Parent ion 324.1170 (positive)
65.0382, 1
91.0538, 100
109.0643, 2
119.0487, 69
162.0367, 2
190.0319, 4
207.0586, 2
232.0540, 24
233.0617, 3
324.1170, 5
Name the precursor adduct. [M+H]+
Formulas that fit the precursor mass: C12H16F3N3O4 (+1.3 ppm), C18H17N3OS (+1.5 ppm), C15H18FN3O2S (-2.0 ppm), C7H17ClF3N7O2 (+4.0 ppm); 29 CHNOPSFCl formulas within 5 ppm
Molecular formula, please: C18H17N3OS
Major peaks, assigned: 233.0617 C11H11N3OS+; 232.0540 C11H10N3OS+; 119.0487 C8H7O+; 91.0538 C7H7+
Identify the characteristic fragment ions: 91.0538 = benzyl/tropylium
Please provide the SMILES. C(Nc1nc(N)c(C(=O)c2ccc(C)cc2)s1)c1ccccc1
MS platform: Orbitrap ID-X
Collision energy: 45% (normalized)
